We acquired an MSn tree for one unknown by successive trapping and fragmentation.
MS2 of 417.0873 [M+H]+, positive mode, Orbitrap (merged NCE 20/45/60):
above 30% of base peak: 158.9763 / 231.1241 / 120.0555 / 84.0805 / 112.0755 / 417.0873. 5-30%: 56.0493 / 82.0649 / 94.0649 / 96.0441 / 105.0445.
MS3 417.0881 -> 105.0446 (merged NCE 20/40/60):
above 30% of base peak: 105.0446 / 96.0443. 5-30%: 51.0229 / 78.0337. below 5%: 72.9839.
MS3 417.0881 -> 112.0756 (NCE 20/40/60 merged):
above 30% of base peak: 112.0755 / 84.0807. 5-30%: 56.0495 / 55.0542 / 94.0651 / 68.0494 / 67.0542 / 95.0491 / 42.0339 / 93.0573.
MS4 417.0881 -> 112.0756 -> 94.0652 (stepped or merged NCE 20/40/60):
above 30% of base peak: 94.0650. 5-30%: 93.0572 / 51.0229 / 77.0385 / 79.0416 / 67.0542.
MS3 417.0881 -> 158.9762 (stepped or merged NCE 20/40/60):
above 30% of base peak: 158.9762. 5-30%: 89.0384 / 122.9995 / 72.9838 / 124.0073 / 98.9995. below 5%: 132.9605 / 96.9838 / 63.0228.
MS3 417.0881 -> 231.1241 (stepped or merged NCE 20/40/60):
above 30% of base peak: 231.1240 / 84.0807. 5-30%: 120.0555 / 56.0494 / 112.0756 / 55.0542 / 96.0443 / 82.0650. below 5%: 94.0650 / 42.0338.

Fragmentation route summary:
C20H19Cl2N4O2+ -(C14H14Cl2N2O2)-> C6H5N2+
C20H19Cl2N4O2+ -(C14H9Cl2N3O)-> C6H10NO+ -(H2O)-> C6H8N+
C20H19Cl2N4O2+ -(C13H14N4O2)-> C7H5Cl2+
C20H19Cl2N4O2+ -(C8H4Cl2O)-> C12H15N4O+
Q: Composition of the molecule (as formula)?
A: C20H18Cl2N4O2
Q: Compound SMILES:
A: Clc1cc(CC(=O)N2CCC(c3nc(-c4ccccn4)no3)CC2)ccc1Cl
